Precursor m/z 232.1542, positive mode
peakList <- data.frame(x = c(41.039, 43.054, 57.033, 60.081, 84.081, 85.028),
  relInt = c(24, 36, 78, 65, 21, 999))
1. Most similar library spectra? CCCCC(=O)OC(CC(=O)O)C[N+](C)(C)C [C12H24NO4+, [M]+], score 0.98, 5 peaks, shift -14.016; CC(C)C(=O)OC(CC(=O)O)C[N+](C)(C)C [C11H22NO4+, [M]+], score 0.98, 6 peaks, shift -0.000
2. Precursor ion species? [M]+
3. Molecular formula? C11H22NO4+
4. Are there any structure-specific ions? 85.028 = acylcarnitine marker, 60.081 = protonated trimethylamine
5. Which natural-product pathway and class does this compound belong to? Fatty acids; Fatty esters
6. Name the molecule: O-Butanoylcarnitine
7. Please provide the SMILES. C(=O)(O)CC(C[N+](C)(C)C)OC(=O)CCC
8. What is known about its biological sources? Homo sapiens, Caenorhabditis elegans
9. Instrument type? Orbitrap ID-X
10. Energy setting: 60% (normalized)
